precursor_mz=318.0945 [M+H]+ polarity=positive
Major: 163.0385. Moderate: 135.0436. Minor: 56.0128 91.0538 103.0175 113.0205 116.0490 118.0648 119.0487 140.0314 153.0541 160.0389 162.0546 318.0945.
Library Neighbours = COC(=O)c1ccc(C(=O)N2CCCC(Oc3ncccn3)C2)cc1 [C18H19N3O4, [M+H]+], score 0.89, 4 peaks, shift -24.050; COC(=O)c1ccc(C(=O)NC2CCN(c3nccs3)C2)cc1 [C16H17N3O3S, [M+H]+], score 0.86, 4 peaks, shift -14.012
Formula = C14H14F3NO4
Fragments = 163.0385 C9H7O3+; 135.0436 C8H7O2+; 56.0128 C2H2NO+
Groups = ester, amide, methoxy, benzene ring, trifluoromethyl
Smiles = COC(=O)c1ccc(C(=O)N2CC(OCC(F)(F)F)C2)cc1
Instrument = Orbitrap ID-X
Collision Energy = 45% (normalized)
